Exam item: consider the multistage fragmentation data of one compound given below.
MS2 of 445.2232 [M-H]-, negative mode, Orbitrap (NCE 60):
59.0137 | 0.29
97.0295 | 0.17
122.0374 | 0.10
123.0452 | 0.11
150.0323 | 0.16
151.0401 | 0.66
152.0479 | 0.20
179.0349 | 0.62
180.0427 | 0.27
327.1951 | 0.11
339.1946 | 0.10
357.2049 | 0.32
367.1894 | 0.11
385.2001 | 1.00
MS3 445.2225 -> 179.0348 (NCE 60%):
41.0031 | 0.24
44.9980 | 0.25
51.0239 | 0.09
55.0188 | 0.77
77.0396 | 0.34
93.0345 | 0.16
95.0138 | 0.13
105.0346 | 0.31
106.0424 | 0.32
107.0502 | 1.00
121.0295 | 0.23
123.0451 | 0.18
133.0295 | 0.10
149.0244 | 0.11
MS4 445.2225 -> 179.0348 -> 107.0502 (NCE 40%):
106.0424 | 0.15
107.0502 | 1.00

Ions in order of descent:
C25H33O7- -(C16H26O3)-> C9H7O4- -(C2O3)-> C7H7O-
Question: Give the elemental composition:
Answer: C25H34O7
Question: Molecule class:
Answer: Organoheterocyclic compounds / Benzofurans
Question: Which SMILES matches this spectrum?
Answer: CC(=O)OC1C(O)CC2(C)C(CCC(C)C23Cc2c(O)cc(CO)c(C=O)c2O3)C1(C)C
Question: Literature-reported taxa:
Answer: Stachybotrys chartarum
